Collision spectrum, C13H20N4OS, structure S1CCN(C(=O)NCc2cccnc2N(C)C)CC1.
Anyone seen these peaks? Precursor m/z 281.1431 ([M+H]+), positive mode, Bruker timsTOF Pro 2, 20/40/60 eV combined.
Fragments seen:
# LARGE, above 30% of base peak
178.098 [C9H12N3O+] 135.092 [C8H11N2+] 123.093 [C7H11N2+] 92.050 [C6H6N+]
# MEDIUM, 5-30%
281.144 [C13H21N4OS+] 130.033 [C5H8NOS+] 108.073
# SMALL, below 5%
121.077 [C7H9N2+] 119.061 [C7H7N2+] 94.066 [C6H8N+]
Collision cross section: 167.2
